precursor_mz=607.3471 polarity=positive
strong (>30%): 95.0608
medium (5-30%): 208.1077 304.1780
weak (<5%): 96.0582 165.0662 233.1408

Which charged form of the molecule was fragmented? [2M+H]+. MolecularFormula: C15H21N5O2. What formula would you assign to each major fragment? 304.1780 C15H22N5O2+, 208.1077 C10H14N3O2+, 95.0608 C5H7N2+. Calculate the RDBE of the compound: 8. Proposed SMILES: CCN(Cc1cnn(C)c1)C(=O)c1nn2c(c1C)OCCC2. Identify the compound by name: N-ethyl-3-methyl-N-[(1-methyl-1H-pyrazol-4-yl)methyl]-5H,6H,7H-pyrazolo[3,2-b][1,3]oxazine-2-carboxamide. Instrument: Bruker timsTOF Pro 2. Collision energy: 40 eV. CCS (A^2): 240.9.
